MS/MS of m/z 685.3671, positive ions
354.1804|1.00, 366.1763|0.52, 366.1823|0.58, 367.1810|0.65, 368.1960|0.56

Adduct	[2M+Na]+
Formula	C18H25N3O3
Instrument	Bruker timsTOF Pro 2
Collision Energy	20 eV
Ccs	259.9
